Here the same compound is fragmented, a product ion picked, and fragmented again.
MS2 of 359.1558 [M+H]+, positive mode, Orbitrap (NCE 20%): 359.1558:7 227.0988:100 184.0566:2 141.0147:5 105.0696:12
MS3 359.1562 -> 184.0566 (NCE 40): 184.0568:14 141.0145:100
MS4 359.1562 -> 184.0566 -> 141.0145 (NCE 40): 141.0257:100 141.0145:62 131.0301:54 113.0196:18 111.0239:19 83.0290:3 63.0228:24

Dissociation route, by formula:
C20H21F2N2O2+ -(C11H13NO)-> C9H8F2NO+ -(C2H5N)-> C7H3F2O+
What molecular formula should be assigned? C20H20F2N2O2
Give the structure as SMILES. Cc1ccc(CC(=O)N2CCN(C(=O)c3ccc(F)cc3F)CC2)cc1
